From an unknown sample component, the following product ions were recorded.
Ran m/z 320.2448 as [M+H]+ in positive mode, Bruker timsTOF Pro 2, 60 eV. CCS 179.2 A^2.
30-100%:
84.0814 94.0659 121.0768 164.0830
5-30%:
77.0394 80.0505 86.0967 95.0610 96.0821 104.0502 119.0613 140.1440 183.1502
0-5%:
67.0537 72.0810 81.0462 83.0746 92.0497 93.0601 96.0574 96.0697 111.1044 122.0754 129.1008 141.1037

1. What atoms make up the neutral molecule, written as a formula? C17H29N5O
2. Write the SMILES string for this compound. CC(C)(CNC(=O)NC1CCc2[nH]cnc2C1)CN1CCCC1
